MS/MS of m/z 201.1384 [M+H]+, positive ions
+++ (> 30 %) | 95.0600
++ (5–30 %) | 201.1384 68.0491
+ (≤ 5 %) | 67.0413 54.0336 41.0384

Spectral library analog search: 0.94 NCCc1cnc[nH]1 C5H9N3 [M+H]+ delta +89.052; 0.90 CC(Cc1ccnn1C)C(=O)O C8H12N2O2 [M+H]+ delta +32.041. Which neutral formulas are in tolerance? C13H16N2 (-1.1 ppm). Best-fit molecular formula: C13H16N2. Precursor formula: C13H17N2+. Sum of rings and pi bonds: 7. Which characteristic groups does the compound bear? benzene ring; imidazole. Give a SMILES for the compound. Cc1cccc(C(C)c2cnc[nH]2)c1C. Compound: 4-[(1S)-1-(2,3-dimethylphenyl)ethyl]-1H-imidazole. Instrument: Orbitrap ID-X. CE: stepped or merged NCE 20/30/60.
